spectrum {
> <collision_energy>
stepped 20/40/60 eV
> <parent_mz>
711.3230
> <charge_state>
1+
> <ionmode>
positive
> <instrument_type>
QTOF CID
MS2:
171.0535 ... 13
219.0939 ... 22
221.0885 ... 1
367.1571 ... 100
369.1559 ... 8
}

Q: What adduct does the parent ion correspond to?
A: [2M+Na]+
Q: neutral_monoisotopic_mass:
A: 344.1671
Q: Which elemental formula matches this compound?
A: C18H24N4OS
Q: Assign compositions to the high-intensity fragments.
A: 367.1571 C18H24N4NaOS+; 171.0535 C8H8N2NaO+
Q: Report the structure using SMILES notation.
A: CCc1csc(C2CCCN(C(=O)NCc3ncccc3C)C2)n1
Q: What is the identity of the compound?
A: 3-(4-ethyl-1,3-thiazol-2-yl)-N-[(3-methylpyridin-2-yl)methyl]piperidine-1-carboxamide
